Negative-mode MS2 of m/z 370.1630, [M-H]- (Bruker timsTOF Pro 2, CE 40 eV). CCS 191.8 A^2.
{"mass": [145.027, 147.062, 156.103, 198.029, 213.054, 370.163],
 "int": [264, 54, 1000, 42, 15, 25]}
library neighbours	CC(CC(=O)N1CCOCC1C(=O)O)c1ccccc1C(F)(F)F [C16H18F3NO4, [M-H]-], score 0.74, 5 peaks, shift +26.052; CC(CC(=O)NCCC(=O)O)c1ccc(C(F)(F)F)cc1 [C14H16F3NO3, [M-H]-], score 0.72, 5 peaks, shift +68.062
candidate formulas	C19H24F3NO3 (-1.5 ppm), C15H30ClNO7 (-2.2 ppm), C21H25NO5 (-8.1 ppm), C12H21N9O5 (+10.0 ppm); 64 CHNOPSFCl formulas within 10 ppm
formula	C19H24F3NO3
fragments	198.029 C10H5F3O-, 156.103 C8H14NO2-, 147.062 C10H8F-, 145.027 C7H4F3-
smiles	CC(CC(=O)N1CCCC(CCC(=O)O)C1)c1ccccc1C(F)(F)F
